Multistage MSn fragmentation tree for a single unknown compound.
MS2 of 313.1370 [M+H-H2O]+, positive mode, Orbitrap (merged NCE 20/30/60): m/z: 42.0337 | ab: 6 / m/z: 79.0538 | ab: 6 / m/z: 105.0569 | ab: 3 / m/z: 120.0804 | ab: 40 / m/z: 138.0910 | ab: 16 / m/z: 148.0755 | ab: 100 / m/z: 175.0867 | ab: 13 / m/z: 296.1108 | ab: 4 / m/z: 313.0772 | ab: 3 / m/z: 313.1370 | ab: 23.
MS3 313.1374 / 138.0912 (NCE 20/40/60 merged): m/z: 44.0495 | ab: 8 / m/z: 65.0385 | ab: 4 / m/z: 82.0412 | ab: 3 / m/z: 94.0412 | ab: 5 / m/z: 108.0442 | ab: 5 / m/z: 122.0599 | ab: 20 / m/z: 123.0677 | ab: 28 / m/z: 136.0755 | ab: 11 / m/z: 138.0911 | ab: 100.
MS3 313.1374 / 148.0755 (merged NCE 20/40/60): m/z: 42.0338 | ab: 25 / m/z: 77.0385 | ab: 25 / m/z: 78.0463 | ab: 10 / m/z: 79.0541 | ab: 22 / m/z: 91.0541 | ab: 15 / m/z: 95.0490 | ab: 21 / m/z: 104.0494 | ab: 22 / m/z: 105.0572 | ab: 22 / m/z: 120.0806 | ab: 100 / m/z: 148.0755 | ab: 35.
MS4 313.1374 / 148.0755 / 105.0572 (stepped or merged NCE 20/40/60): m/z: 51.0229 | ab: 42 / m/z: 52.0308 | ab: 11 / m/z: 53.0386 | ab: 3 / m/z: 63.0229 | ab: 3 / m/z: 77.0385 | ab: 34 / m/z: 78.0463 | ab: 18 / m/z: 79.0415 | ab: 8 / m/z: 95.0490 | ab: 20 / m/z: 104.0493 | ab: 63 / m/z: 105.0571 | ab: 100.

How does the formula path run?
C18H21N2OS+, minus C9H11NS gives C9H10NO+, minus C2H3O gives C7H7N+
Question: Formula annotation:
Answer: C18H22N2O2S
Question: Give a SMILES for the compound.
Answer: CN(C)c1cccc(C(=O)NCC2(O)CCCc3sccc32)c1
Question: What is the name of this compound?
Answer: 3-(dimethylamino)-N-[(4-hydroxy-4,5,6,7-tetrahydro-1-benzothiophen-4-yl)methyl]benzamide
